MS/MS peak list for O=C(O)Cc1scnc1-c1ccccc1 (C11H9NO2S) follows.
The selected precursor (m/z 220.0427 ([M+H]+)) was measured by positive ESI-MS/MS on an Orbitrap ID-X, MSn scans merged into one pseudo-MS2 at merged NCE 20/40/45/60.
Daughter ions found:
[[44.979 196],[51.023 87],[68.979 217],[77.038 82],[95.049 81],[103.054 178],[115.054 46],[130.065 338],[147.026 1000],[174.037 268],[175.045 32],[220.043 344]]
